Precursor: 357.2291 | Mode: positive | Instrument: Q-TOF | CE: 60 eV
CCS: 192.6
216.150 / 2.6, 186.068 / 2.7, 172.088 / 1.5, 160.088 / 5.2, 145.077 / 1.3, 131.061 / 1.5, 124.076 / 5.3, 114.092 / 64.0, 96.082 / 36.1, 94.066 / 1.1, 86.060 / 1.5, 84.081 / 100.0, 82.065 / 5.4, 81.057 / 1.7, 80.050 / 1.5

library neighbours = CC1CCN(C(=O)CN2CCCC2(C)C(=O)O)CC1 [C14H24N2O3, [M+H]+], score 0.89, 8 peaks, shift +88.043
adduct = [M+H]+
candidate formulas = C12H30ClFN8O (+0.9 ppm), C20H28N4O2 (+1.7 ppm), C19H32O6 (+5.4 ppm); 36 CHNOPSFCl formulas within 10 ppm
formula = C20H28N4O2
rdbe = 9
smiles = C(=O)(CN1CCC(C)(O)C1)Nc1cc(C(C)(C)C)nn1-c1ccccc1
